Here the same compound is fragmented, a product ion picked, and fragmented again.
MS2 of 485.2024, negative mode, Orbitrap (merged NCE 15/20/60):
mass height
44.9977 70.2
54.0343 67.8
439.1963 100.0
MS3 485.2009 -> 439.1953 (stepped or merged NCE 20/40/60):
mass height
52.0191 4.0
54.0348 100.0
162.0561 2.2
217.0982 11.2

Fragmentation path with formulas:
C22H28F3N4O5- -(CH2O2)-> C21H26F3N4O3-
Q: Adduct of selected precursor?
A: [M+HCOO]-
Q: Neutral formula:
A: C21H27F3N4O3
Q: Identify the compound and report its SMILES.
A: COc1ccc(OC)c(-c2cc(C(=O)NCC3CCN(CC(F)(F)F)CC3)n(C)n2)c1
